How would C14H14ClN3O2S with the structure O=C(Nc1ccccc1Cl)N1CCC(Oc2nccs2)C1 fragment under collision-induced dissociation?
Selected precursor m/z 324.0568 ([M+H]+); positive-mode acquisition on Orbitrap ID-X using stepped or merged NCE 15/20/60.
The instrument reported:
high, >30% | 223.064 / 70.065
mid, 5-30% | 197.038 / 96.044
low, <5% | 324.057 / 126.037 / 102.001 / 69.033 / 68.049
